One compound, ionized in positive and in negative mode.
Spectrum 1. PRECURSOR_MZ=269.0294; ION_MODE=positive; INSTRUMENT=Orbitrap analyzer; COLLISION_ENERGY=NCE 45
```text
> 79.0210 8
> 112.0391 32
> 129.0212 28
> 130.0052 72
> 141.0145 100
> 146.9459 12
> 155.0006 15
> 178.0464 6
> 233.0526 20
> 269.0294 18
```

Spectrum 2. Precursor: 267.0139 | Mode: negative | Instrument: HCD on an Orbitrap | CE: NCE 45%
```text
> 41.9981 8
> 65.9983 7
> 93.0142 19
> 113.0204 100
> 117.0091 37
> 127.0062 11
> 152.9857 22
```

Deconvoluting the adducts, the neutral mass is 268.0221 from 269.0294 as [M+H]+, 268.0212 from 267.0139 as [M-H]-.
FORMULA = C12H7ClF2N2O
FRAGMENTS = from the [M-H]- precursor, 152.9857 C6H2ClN2O-, 127.0062 C5H4ClN2-, 117.0091 C6HN2O-, 113.0204 C6H3F2-, 93.0142 C6H2F-
SMILES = c1(F)ccc(C(=O)Nc2ccc(Cl)nc2)cc1F
